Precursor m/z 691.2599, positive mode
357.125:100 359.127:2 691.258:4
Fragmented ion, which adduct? [2M+Na]+. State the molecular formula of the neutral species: C17H22N2O3S. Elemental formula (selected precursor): C34H44N4NaO6S2+. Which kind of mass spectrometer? Bruker timsTOF Pro 2. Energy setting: 20 eV. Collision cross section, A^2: 247.9.
